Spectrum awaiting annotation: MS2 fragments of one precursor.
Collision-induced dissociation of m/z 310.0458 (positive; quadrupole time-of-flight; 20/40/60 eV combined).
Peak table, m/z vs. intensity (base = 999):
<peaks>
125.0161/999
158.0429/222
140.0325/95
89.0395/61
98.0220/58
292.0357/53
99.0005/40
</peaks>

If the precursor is [M+H]+, then M = 310.0458 - 1.0073 = 309.0385 Da.
The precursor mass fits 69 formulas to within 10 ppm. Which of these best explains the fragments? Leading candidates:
C7H8F5N3O5 +0.4 ppm, 100%
C12H11ClF3NO3 +1.8 ppm, 100%
C10H8ClN7O3 +2.6 ppm, 100%
C12H11ClF3NO3 and C7H8F5N3O5 tie on the fragments. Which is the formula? C12H11ClF3NO3 (+1.8 ppm, RDBE 6).
Annotated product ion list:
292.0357 C12H10ClF3NO2+, loss of water (H2O)
158.0429 C4H7F3NO2+, loss of C8H5ClO
140.0325 C4H5F3NO+, loss of C8H7ClO2
98.0220 C2H3F3N+, loss of C10H9ClO3
Give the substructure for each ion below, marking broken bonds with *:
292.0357 *C(=O)CC(NC(=O)Cc1cccc(Cl)c1)C(F)(F)F
158.0429 *NC(CC(=O)O)C(F)(F)F
98.0220 *NC(*)C(F)(F)F
It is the C12H11ClF3NO3 compound drawn as O=C(O)CC(NC(=O)Cc1cccc(Cl)c1)C(F)(F)F.
